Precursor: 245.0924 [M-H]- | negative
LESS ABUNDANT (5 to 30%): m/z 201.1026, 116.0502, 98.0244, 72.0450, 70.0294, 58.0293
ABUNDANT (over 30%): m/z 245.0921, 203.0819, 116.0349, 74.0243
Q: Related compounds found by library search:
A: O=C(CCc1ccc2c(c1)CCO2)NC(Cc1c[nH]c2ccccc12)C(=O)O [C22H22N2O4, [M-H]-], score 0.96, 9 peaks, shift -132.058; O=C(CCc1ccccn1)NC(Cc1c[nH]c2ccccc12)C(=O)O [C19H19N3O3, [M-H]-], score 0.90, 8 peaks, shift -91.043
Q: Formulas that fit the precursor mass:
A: C9H18F3O2P (+0.1 ppm), C11H16F2N2S (-2.2 ppm), C13H14N2O3 (-3.1 ppm), C5H16ClFN6O2 (-4.3 ppm); 9 CHNOPSFCl formulas within 5 ppm
Q: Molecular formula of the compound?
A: C13H14N2O3
Q: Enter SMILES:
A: CC(=O)NC(Cc1c[nH]c2ccccc12)C(=O)O
Q: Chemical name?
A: N-Acetyl-L-tryptophan
Q: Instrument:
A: Orbitrap ID-X
Q: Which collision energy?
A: NCE 20%
